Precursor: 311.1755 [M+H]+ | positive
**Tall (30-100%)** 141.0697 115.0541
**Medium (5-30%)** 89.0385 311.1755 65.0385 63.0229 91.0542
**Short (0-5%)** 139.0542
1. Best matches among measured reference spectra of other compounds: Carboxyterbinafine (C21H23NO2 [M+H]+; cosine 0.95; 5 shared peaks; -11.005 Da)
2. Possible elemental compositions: C10H24FN6O2P (0.0 ppm), C19H22N2O2 (+0.3 ppm), C11H26N4O4S (+2.4 ppm), C16H23FN2O3 (-3.4 ppm); 12 CHNOPSFCl formulas within 5 ppm
3. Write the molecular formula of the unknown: C19H22N2O2
4. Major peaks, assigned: 141.0697 C11H9+, 91.0542 C7H7+
5. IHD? 10
6. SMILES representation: C1CC1NC(=O)C1CN(Cc2cccc3ccccc23)CCO1
7. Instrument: Orbitrap ID-X, MSn scans merged into one pseudo-MS2
8. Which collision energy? stepped or merged NCE 20/30/40/60
